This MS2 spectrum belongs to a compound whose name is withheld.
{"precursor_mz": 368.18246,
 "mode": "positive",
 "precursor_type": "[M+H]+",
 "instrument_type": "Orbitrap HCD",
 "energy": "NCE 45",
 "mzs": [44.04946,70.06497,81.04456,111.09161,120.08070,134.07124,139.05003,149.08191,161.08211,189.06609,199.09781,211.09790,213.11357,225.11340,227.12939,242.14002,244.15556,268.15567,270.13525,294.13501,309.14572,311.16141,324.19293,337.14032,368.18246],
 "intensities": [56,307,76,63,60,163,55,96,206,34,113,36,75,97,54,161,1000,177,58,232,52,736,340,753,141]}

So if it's [M+H]+, the molecule itself is 368.18246 - 1.0073 = 367.1752 Da.
For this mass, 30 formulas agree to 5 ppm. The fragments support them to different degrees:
C10H25N9O4S +0.4 ppm, 68%
C10H22F5N7O2 -0.9 ppm, 80%
C18H21N7O2 -1.3 ppm, 100%
C11H26F4N5O2P -2.3 ppm, 75%
Selected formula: C18H21N7O2 (error -1.3 ppm, RDBE 12).
Peak-by-peak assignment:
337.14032 C17H17N6O2+, loss of CH5N
324.19293 C17H22N7+, loss of CO2
244.15556 C13H18N5+, loss of C5H4N2O2
242.14002 C13H16N5+, loss of C5H6N2O2
225.11340 C13H13N4+, loss of C5H9N3O2
199.09781 C11H11N4+, loss of C7H11N3O2
161.08211 C8H9N4+, loss of C10H13N3O2
134.07124 C7H8N3+, loss of C11H14N4O2
70.06497 C4H8N+, loss of C14H14N6O2; pyrrolinium (proline/pyrrolidine immonium)
Putative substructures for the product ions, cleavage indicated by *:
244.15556 *N1CC2CN(c3nccn4nc(C)cc34)CC2C1
242.14002 *N1CC2CN(c3nccn4nc(C)cc34)CC2C1
225.11340 *CC1CN(c2nccn3nc(C)cc23)CC1C*
199.09781 *C1CN(c2nccn3nc(C)cc23)CC1*
The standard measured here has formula C18H21N7O2 and structure Cc1cc2c(N3CC4CN(c5cc(=O)n(C)c(=O)[nH]5)CC4C3)nccn2n1.
